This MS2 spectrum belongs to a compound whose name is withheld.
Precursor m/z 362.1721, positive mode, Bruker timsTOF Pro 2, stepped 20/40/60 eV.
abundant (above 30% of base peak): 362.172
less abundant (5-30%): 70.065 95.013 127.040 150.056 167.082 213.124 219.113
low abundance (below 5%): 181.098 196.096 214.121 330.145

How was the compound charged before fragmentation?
[M+H]+
Monoisotopic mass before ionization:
361.1638
Fragment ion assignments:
213.124 C10H17N2O3+, 150.056 C8H8NO2+, 127.040 C6H7O3+
Which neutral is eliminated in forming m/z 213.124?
C8H7NO2
Which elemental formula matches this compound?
C18H23N3O5
Title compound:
methyl 1-{[(3S)-1-(3-cyclobutyl-1,2-oxazole-4-carbonyl)pyrrolidin-3-yl]carbamoyl}cyclopropane-1-carboxylate
Suggested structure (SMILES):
C(=O)(NC1CCN(C(=O)c2conc2C2CCC2)C1)C1(C(=O)OC)CC1
